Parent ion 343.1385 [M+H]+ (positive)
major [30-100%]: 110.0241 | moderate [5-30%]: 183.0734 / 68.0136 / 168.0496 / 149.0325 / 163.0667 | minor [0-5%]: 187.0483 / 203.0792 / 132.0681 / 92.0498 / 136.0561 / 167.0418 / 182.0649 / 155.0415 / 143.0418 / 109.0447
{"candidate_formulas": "C10H20F6N4S (-0.2 ppm), C15H17F3N4O2 (+2.5 ppm), C17H20F2O5 (+9.8 ppm); 68 CHNOPSFCl formulas within 10 ppm", "formula": "C15H17F3N4O2", "smiles": "Cc1ocnc1C(=O)N(C)CC1CCc2nc(C(F)(F)F)cn2C1", "name": "N,5-dimethyl-N-{[2-(trifluoromethyl)-5H,6H,7H,8H-imidazo[1,2-a]pyridin-6-yl]methyl}-1,3-oxazole-4-carboxamide", "instrument": "Bruker timsTOF Pro 2", "collision_energy": "60 eV", "ccs": "167.1"}
